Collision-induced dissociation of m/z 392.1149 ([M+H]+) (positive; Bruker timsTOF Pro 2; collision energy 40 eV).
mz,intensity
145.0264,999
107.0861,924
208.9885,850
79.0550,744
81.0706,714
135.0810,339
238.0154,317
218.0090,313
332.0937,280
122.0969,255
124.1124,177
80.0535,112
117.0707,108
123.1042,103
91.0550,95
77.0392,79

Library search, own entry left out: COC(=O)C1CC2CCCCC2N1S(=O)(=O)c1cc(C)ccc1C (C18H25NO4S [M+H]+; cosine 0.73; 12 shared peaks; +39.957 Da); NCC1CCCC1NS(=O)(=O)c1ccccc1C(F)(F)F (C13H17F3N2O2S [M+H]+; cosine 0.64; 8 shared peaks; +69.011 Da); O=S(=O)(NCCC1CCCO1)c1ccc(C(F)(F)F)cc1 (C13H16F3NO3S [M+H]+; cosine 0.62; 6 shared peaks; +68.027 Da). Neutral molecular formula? C17H20F3NO4S. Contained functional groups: ester, methoxy, sulfonamide, benzene ring, pyrrolidine, trifluoromethyl. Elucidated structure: COC(=O)C1CC2CCCCC2N1S(=O)(=O)c1ccccc1C(F)(F)F. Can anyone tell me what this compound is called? methyl 1-[2-(trifluoromethyl)benzenesulfonyl]-octahydro-1H-indole-2-carboxylate.
